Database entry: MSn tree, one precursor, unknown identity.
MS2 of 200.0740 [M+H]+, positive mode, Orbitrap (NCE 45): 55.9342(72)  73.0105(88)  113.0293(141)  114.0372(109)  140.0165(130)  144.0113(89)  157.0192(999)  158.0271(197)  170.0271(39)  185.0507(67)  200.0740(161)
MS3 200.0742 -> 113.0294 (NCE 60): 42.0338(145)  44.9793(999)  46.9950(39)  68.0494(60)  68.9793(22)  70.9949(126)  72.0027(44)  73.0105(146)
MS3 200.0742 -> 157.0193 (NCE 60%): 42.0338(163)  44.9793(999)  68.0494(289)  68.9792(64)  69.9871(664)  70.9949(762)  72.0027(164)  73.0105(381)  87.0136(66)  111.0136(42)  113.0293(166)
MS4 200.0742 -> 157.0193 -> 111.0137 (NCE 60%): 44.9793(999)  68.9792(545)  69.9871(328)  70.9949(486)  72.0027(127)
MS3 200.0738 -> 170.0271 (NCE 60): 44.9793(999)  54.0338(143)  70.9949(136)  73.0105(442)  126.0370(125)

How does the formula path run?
C9H14NO2S+ -(C4H7O2)-> C5H7NS+
C9H14NO2S+ -(C3H7)-> C6H7NO2S+ -(CH2O2)-> C5H5NS+
C9H14NO2S+ -(C2H6)-> C7H8NO2S+
So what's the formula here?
C9H13NO2S
Structure, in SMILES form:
Cc1nc(CC(C)C)sc1C(=O)O
Structure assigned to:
4-methyl-2-(2-methylpropyl)-1,3-thiazole-5-carboxylic acid
